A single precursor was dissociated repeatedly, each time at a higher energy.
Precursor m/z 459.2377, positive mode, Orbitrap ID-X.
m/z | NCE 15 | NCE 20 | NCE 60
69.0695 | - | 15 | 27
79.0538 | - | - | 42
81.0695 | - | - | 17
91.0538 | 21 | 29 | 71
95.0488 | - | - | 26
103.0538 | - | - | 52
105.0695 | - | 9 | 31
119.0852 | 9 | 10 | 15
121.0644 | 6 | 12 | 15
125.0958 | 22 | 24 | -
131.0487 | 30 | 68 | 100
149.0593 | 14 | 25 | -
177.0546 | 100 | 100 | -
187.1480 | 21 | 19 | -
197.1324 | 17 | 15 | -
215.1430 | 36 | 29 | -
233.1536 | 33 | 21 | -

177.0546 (C10H9O3+) dominates at low energy and 131.0487 (C9H7O+) at high energy.
1. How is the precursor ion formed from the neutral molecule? [M+H]+
2. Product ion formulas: 233.1536 C15H21O2+, 215.1430 C15H19O+, 187.1480 C14H19+, 177.0546 C10H9O3+, 149.0593 C9H9O2+, 131.0487 C9H7O+, 125.0958 C8H13O+, 121.0644 C8H9O+
3. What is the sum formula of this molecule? C26H34O7
4. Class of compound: Lipids and lipid-like molecules > Fatty Acyls > Fatty acids and conjugates
5. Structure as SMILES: COC1C(OC(=O)C=CC=CC=CC=CC(=O)O)CCC2(CO2)C1C1(C)OC1CC=C(C)C
6. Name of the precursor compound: fumagillin
7. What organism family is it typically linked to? Trichocomaceae
